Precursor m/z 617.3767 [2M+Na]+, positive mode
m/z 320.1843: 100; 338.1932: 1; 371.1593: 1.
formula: C16H27NO4
fragments: 320.1843 C16H27NNaO4+
instrument: Bruker timsTOF Pro 2
collision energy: 20 eV
ccs: 261.2
